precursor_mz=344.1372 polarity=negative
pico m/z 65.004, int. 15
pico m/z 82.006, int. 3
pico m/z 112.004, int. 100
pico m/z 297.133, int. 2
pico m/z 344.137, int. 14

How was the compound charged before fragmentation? [M-H]-. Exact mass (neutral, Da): 345.1437. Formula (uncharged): C16H19N5O4. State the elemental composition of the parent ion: C16H18N5O4-. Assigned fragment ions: 112.004 C4H2NO3-; 65.004 C4HO-. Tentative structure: Cc1cc(N2CCC(NC(=O)c3ccc([N+](=O)[O-])o3)CC2)nc(C)n1. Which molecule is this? N-[1-(2,6-dimethylpyrimidin-4-yl)piperidin-4-yl]-5-nitrofuran-2-carboxamide. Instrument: Bruker timsTOF Pro 2. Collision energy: 20/40/60 eV combined. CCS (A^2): 192.4.
